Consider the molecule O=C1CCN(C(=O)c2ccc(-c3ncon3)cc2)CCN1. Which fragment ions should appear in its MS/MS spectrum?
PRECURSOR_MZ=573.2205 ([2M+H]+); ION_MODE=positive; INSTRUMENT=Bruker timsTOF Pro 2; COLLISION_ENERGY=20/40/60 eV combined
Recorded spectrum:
```
(97.0771 15) "C5H9N2+"
(98.0610 2) "C5H8NO+"
(173.0358 93) "C9H5N2O2+"
(215.0940 6) "C11H11N4O+"
(245.1040 3) "C12H13N4O2+"
(269.1044 3) "C14H13N4O2+"
(287.1155 100) "C14H15N4O3+"
```
